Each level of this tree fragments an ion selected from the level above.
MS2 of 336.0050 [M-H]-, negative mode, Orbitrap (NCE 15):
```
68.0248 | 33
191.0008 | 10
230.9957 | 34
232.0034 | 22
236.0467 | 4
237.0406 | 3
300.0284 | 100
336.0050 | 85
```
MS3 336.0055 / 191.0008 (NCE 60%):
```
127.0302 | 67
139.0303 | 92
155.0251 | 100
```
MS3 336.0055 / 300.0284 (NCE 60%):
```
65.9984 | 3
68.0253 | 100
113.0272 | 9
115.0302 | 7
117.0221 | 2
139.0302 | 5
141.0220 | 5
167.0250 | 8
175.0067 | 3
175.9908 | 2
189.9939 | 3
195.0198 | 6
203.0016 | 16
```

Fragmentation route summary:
C13H8Cl2N5O2-, minus ClH gives C13H7ClN5O2-
Formula	C13H9Cl2N5O2
Smiles	Cc1onc(-c2c(Cl)cccc2Cl)c1C(=O)Nn1cnnc1
